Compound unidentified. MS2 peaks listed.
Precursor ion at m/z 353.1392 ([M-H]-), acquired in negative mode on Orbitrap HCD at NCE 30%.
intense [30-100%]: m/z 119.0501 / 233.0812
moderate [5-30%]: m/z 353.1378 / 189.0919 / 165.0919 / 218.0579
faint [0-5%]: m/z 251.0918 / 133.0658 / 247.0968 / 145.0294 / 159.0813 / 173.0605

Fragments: 233.0812 C13H13O4-, 218.0579 C12H10O4-, 189.0919 C12H13O2-, 165.0919 C10H13O2-, 119.0501 C8H7O-
Formula: C21H22O5
Class: Phenylpropanoids and polyketides > Flavonoids > Flavans
Np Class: Shikimates and Phenylpropanoids / Flavonoids
Smiles: COc1cc(O)c(CC=C(C)C)c2c1C(=O)CC(c1ccc(O)cc1)O2
Name: Isoxanthohumol(Sophora)
Main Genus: Humulus
